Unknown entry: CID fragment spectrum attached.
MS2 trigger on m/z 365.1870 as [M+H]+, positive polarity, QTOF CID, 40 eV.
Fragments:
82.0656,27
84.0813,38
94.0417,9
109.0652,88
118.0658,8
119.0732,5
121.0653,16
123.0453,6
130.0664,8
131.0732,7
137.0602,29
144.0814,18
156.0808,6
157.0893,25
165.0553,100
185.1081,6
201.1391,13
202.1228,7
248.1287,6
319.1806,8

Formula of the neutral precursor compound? C22H24N2O3
What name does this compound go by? 2-[4-(1H-indol-3-yl)piperidin-1-yl]-2-(3-methoxyphenyl)acetic acid
Please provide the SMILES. COc1cccc(C(C(=O)O)N2CCC(c3c[nH]c4ccccc34)CC2)c1
